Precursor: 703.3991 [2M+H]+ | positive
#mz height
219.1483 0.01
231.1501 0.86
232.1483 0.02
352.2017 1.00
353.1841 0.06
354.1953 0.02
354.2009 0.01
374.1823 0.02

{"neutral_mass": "351.1947", "formula": "C21H25N3O2", "rdbe": "11", "smiles": "CC(C)NC(=O)c1cccc2c1CCCN2CC(=O)Nc1ccccc1", "instrument": "Bruker timsTOF Pro 2", "collision_energy": "40 eV", "ccs": "269.8"}
